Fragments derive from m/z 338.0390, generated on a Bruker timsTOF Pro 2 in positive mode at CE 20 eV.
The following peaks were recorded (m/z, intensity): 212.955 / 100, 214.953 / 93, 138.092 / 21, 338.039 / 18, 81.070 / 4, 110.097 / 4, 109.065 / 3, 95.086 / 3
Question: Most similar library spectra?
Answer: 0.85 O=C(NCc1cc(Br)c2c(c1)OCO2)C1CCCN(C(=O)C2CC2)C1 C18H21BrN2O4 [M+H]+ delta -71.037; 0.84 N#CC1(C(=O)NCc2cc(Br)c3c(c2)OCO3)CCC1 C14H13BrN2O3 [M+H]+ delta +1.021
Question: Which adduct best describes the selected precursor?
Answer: [M+H]+
Question: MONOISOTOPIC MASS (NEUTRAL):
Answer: 337.0314
Question: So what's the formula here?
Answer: C15H16BrNO3
Question: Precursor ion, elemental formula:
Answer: C15H17BrNO3+
Question: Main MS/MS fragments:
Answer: 212.955 C8H6BrO2+, 138.092 C8H12NO+, 110.097 C7H12N+, 109.065 C7H9O+, 81.070 C6H9+
Question: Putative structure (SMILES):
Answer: O=C(NCc1cc(Br)c2c(c1)OCO2)C1CC=CCC1
Question: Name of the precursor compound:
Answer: N-[(7-bromo-1,3-dioxaindan-5-yl)methyl]cyclohex-3-ene-1-carboxamide
